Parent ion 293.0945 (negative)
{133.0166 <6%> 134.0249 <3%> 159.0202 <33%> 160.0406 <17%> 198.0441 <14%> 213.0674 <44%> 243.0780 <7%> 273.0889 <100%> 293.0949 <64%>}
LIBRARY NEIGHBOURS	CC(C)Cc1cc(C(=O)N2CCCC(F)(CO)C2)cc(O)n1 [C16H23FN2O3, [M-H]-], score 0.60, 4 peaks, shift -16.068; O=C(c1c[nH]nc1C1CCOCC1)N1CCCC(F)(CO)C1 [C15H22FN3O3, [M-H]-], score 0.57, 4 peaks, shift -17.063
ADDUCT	[M-H]-
CANDIDATE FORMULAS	C14H15FN2O4 (+0.7 ppm), C12H17F3N2OS (+1.4 ppm), C16H19ClO3 (-1.7 ppm), C9H18F4N2O2S (-2.5 ppm), C17H14F4 (-4.7 ppm); 38 CHNOPSFCl formulas within 10 ppm
FORMULA	C14H15FN2O4
GROUPS	amide, benzene ring
SMILES	c12ccc(C(=O)NC3(CF)CCOCC3)cc1[nH]c(=O)o2
NAME	N-[4-(fluoromethyl)oxan-4-yl]-2-oxo-2,3-dihydro-1,3-benzoxazole-5-carboxamide
INSTRUMENT	Bruker timsTOF Pro 2
COLLISION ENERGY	stepped 20/40/60 eV
CCS	170.0
